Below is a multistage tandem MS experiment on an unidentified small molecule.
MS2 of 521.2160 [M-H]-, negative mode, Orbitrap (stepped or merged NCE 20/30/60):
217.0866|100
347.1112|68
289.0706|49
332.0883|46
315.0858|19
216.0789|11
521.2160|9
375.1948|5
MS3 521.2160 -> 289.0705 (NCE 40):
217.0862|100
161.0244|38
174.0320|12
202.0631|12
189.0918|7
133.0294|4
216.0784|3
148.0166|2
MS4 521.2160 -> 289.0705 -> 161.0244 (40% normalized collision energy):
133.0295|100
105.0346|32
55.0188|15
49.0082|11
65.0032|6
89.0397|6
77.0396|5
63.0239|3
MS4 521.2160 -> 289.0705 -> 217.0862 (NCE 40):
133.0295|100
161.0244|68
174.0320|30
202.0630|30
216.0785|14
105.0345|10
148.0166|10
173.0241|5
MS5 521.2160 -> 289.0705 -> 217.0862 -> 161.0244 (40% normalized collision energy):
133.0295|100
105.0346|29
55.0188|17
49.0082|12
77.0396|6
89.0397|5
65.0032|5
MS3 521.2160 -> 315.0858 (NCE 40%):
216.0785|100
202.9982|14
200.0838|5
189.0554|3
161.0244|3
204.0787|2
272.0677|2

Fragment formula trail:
C30H33O8- -(C15H20O2)-> C15H13O6- -(C6H8O3)-> C9H5O3-
C30H33O8- -(C15H20O2)-> C15H13O6- -(C2O3)-> C13H13O3- -(C4H8)-> C9H5O3-
C30H33O8- -(C13H18O2)-> C17H15O6-
1. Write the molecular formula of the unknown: C30H34O8
2. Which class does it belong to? Phenols / Benzenediols
3. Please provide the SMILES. COC(=O)C1(Cc2ccc(O)c(CC=C(C)C)c2)OC(=O)C(OC)=C1c1cc(O)c(O)c(CC=C(C)C)c1
